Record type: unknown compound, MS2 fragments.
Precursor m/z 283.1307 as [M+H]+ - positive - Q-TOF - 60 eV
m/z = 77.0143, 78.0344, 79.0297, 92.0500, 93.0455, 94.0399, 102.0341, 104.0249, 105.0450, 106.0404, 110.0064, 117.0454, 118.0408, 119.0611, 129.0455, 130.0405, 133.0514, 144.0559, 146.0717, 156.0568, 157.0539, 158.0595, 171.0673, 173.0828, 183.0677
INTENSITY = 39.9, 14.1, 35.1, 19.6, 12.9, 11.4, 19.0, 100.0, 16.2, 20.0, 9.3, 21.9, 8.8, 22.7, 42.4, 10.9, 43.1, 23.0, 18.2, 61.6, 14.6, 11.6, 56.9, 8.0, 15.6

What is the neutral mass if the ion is [M+H]+? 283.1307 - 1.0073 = 282.1234 Da.
26 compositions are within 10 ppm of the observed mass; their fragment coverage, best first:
C14H14N6O +1.8 ppm, 99%
C11H15FN6O2 -2.2 ppm, 78%
C12H19N4O2P -4.0 ppm, 78%
C14H14N6O was retained as the molecular formula: +1.8 ppm, RDBE 11, best fragment agreement.
Observed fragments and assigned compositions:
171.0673 C9H7N4+, loss of C5H8N2O
156.0568 C9H6N3+, loss of C5H9N3O
144.0559 C8H6N3+, loss of C6H9N3O
133.0514 C6H5N4+, loss of C8H10N2O
129.0455 C8H5N2+, loss of C6H10N4O
119.0611 C7H7N2+, loss of C7H8N4O
104.0249 C5H2N3+, loss of C9H13N3O
79.0297 C4H3N2+, loss of C10H12N4O
77.0143 C4HN2+, loss of C10H14N4O
Matched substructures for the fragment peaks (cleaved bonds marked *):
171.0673 *C1CCN(c2nccnc2C#N)C1
144.0559 *c1nccnc1N1CCC(*)C1
104.0249 *c1nccnc1C#N
79.0297 *c1nccnc1*
Assigned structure N#Cc1nccnc1N1CCC(c2nc(C3CC3)no2)C1; molecular formula C14H14N6O.
